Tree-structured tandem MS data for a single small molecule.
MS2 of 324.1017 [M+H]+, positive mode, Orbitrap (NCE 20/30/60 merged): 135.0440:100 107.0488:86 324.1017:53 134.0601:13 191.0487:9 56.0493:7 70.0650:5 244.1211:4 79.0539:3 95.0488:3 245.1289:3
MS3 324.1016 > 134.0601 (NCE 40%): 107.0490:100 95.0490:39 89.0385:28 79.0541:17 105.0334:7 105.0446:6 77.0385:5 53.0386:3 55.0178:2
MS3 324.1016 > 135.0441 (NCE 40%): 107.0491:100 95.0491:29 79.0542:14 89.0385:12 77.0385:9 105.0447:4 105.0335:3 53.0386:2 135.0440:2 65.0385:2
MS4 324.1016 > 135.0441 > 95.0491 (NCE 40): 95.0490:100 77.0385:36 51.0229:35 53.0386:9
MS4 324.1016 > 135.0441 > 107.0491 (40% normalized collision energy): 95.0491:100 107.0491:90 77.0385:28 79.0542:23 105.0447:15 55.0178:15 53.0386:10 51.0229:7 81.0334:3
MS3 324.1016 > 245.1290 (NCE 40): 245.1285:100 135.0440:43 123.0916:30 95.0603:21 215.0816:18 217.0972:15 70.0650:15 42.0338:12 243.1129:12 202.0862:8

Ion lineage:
C14H18N3O4S+ -(C6H10N2O3S)-> C8H8NO+
C14H18N3O4S+ -(C6H11N3O2S)-> C8H7O2+ -(C2O)-> C6H7O+
C14H18N3O4S+ -(C6H11N3O2S)-> C8H7O2+ -(CO)-> C7H7O+
- What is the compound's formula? C14H17N3O4S
- Name: 4-[(1-ethyl-2-methyl-1H-imidazole-4-sulfonamido)methyl]benzoic acid
- Suggested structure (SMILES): c1(C)nc(S(=O)(=O)NCc2ccc(C(=O)O)cc2)cn1CC
